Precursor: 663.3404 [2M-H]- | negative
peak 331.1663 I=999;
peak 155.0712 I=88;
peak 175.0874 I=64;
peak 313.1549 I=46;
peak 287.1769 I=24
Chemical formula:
C18H24N2O4
Peak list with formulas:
331.1663 C18H23N2O4-; 313.1549 C18H21N2O3-; 175.0874 C10H11N2O-; 155.0712 C8H11O3-
Any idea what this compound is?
2,2-diethyl-3-{[4-(2-oxopyrrolidin-1-yl)phenyl]carbamoyl}propanoic acid
Best-matching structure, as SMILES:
CCC(CC)(CC(=O)Nc1ccc(N2CCCC2=O)cc1)C(=O)O
MS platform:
Bruker timsTOF Pro 2
Energy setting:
40 eV
Collision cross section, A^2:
250.7
